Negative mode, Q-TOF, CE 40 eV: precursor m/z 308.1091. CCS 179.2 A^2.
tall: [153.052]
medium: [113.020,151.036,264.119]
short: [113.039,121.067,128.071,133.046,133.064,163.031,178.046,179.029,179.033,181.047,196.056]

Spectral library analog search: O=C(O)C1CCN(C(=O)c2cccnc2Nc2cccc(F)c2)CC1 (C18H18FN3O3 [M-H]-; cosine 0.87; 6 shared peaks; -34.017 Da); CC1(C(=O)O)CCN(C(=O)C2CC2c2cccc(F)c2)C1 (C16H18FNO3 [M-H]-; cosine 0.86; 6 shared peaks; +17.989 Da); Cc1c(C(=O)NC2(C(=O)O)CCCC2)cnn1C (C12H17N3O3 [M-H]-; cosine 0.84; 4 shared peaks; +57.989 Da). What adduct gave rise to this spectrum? [M-H]-. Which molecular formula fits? C16H17F2NO3. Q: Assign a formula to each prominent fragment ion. 153.052 C9H7F2-; 151.036 C9H5F2-; 113.020 C6H3F2-. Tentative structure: O=C(O)C1CCCN(C(=O)C2CC2c2ccc(F)c(F)c2)C1.
